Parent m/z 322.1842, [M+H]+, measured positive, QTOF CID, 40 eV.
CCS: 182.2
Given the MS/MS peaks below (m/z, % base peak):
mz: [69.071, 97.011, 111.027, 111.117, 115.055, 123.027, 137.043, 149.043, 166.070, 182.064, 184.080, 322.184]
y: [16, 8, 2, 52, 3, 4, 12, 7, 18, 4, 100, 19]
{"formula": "C18H27NO2S", "smiles": "CC1(C)CCCC(C(=O)N2CC(CO)C(c3ccsc3)C2)C1"}
